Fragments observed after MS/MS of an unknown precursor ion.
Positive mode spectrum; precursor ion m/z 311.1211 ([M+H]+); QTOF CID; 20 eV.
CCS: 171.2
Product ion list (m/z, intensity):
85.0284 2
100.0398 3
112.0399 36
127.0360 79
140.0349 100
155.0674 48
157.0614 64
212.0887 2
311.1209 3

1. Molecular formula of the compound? C15H16F2N2O3
2. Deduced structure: c1(C(CC)NC(=O)COc2cc(C)on2)cc(F)ccc1F
